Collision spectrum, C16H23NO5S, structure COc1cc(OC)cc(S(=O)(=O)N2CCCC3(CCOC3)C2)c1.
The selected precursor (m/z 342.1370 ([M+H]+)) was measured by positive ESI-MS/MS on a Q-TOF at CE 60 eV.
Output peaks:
strong (>30%): 77.040 107.013 122.037
medium (5-30%): 79.019 79.056 82.067 92.026 94.042 96.082 98.097 112.077 137.061
